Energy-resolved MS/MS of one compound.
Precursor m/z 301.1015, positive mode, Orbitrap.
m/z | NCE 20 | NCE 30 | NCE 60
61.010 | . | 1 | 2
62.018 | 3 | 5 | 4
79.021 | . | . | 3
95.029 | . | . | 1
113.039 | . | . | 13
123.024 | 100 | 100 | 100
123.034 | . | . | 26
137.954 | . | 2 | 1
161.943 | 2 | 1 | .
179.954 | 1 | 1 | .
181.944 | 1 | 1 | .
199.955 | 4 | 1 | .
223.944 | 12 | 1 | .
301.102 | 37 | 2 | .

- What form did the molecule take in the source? [M+H]+
- Formula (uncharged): C13H17FN2O3S
- Proposed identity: N-[1-(4-FLUOROBENZOYL)PYRROLIDIN-3-YL]ETHANE-1-SULFONAMIDE
- Top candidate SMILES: CCS(=O)(=O)NC1CCN(C(=O)c2ccc(F)cc2)C1
